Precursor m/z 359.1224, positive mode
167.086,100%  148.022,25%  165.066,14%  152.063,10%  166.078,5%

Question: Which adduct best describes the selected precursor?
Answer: [M+H]+
Question: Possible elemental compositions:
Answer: C22H18N2OS (+3.2 ppm), C12H16F2N8OS (+4.3 ppm), C12H24Cl2N4O4 (-6.5 ppm), C15H15FN8S (+7.5 ppm); 99 CHNOPSFCl formulas within 10 ppm
Question: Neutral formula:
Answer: C22H18N2OS
Question: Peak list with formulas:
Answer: 167.086 C13H11+; 166.078 C13H10+; 148.022 C8H6NS+
Question: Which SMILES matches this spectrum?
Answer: O=C(NCc1nc2ccccc2s1)C(c1ccccc1)c1ccccc1
Question: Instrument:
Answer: Bruker timsTOF Pro 2
Question: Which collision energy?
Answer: 40 eV
Question: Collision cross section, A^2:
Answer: 186.9
